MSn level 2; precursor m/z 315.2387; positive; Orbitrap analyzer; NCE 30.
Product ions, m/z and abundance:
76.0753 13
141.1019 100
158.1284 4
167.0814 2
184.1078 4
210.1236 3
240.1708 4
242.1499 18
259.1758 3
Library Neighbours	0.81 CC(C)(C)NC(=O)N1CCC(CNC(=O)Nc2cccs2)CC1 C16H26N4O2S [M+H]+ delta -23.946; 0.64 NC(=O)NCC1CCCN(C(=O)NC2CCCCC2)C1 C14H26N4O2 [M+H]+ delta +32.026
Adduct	[M+H]+
Neutral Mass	314.2318
Formula	C15H30N4O3
Precursor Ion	C15H31N4O3+
Fragments	242.1499 C11H20N3O3+, 141.1019 C7H13N2O+, 76.0753 C3H10NO+
Smiles	COCCNC(=O)NCC1CCN(C(=O)NC(C)(C)C)CC1
